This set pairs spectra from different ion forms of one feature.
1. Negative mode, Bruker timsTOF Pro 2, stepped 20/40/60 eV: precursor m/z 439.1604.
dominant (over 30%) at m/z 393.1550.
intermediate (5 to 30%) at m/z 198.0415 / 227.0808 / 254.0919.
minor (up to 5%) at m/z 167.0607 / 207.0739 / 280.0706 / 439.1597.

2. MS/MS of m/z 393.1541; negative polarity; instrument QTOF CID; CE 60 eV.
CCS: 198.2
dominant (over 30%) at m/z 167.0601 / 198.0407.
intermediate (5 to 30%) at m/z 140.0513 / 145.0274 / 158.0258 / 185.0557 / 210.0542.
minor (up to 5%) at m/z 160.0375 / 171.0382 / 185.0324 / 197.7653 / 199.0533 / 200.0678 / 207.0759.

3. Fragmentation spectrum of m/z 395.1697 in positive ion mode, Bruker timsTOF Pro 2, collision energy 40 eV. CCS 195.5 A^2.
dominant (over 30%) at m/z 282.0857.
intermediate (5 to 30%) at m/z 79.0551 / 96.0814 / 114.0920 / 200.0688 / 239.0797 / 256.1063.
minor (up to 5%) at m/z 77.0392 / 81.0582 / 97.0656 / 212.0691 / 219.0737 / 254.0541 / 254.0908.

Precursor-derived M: 394.1622 from 439.1604 as [M+HCOO]-, 394.1614 from 393.1541 as [M-H]-, 394.1624 from 395.1697 as [M+H]+.
1. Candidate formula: C19H21F3N4O2
2. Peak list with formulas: from the [M+H]+ precursor, 282.0857 C13H11F3N3O+, 256.1063 C12H13F3N3+, 239.0797 C12H10F3N2+, 114.0920 C6H12NO+, 96.0814 C6H10N+
3. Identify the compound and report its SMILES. CCc1c(NC(=O)NCC23CC(CO2)C3)cnn1-c1cccc(C(F)(F)F)c1
